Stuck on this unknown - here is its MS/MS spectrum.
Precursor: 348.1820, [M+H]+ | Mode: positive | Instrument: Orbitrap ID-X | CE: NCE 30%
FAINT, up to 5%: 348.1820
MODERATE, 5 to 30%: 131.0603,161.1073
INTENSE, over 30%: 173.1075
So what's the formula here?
C20H21N5O
Identify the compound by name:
1-METHYL-N-{[1-(PROPAN-2-YL)-1H-1,3-BENZODIAZOL-5-YL]METHYL}-1H-INDAZOLE-3-CARBOXAMIDE
Compound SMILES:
CC(C)n1cnc2cc(CNC(=O)c3nn(C)c4ccccc34)ccc21
